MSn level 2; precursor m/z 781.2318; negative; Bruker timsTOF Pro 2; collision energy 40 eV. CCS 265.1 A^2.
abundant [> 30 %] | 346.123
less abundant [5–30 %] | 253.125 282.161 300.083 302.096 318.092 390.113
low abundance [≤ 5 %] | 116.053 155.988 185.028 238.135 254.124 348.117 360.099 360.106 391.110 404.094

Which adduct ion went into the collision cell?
[2M-H]-
Mass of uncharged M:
391.1202
From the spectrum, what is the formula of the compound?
C18H21N3O5S
Can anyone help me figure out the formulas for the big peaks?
390.113 C18H20N3O5S-; 346.123 C17H20N3O3S-; 318.092 C15H16N3O3S-
Elucidated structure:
CCOc1ccc(S(=O)(=O)N2CC=C(c3ccnn3C)CC2)cc1C(=O)O
